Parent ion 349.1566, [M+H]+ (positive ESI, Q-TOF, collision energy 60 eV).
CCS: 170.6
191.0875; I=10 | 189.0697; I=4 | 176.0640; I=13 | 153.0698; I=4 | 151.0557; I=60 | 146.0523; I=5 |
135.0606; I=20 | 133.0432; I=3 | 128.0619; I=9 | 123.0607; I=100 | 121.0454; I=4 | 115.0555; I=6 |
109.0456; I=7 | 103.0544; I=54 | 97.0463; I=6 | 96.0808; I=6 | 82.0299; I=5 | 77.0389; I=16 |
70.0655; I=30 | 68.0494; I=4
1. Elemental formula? C18H21FN2O4
2. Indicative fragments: 109.0456 = fluorobenzyl, 77.0389 = phenyl, 70.0655 = pyrrolinium (proline/pyrrolidine immonium)
3. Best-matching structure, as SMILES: O=C(NCCc1cc(F)cc2c1OCOC2)C1CC(=O)N(C2CC2)C1
